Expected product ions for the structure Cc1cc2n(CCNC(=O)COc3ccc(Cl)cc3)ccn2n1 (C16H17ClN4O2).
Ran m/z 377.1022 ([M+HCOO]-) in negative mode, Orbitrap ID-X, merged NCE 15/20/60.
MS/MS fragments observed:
44.9976 15
93.0452 2
97.0400 17
105.0326 4
120.0560 100
126.0109 2
126.9949 31
184.0160 3
273.0901 13
331.0957 68
